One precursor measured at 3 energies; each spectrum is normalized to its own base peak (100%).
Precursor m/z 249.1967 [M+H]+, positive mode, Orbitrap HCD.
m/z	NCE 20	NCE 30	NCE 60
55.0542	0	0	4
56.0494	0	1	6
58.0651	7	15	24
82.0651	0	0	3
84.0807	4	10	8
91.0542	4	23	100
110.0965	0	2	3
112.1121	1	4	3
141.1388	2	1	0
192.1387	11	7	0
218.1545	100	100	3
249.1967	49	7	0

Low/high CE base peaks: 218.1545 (C14H20NO+) / 91.0542 (C7H7+).
Exercise: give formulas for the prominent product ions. 218.1545 C14H20NO+; 192.1387 C12H18NO+; 91.0542 C7H7+; 84.0807 C5H10N+; 58.0651 C3H8N+
Which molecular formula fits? C15H24N2O
Molecular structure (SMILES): CNCCN1CCC(OCc2ccccc2)CC1
